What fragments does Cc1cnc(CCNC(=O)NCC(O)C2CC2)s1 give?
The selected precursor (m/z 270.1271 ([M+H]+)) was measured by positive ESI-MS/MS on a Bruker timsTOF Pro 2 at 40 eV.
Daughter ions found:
73.011,182
84.081,43 (C5H10N+)
113.030,63 (C5H7NS+)
114.038,253 (C5H8NS+)
126.038,999 (C6H8NS+)
143.064,38 (C6H11N2S+)
169.044,399 (C7H9N2OS+)
CCS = 163.2
